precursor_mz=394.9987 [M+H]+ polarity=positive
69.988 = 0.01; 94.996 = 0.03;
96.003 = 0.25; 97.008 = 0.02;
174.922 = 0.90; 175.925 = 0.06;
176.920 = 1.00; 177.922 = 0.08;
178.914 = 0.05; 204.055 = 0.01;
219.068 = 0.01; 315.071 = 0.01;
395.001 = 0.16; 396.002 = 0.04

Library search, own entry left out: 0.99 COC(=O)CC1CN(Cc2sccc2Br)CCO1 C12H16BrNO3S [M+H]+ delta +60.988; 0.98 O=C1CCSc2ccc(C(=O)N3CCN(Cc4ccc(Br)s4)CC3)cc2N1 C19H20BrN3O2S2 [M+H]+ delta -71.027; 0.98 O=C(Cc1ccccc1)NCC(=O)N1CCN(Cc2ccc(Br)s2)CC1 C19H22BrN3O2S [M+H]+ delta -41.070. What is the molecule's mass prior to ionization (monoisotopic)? 393.9922. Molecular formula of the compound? C15H15BrN4S2. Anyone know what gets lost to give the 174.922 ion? C10H12N4S. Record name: 1-[(5-bromothiophen-2-yl)methyl]-4-{thieno[2,3-d]pyrimidin-4-yl}piperazine. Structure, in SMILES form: Brc1ccc(CN2CCN(c3ncnc4sccc34)CC2)s1. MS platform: Bruker timsTOF Pro 2. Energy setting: stepped 20/40/60 eV. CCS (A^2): 182.4.
